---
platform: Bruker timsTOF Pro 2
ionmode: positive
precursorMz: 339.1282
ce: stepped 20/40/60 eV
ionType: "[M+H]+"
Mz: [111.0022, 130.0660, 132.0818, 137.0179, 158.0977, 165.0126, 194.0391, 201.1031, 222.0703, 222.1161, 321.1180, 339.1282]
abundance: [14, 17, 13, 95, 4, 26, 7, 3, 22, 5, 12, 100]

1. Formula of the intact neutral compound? C18H18N4OS
2. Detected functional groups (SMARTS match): amide; benzene ring; indole; imidazole; thiazole
3. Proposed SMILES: n1(CCCNC(=O)Cc2cn3ccsc3n2)ccc2ccccc21
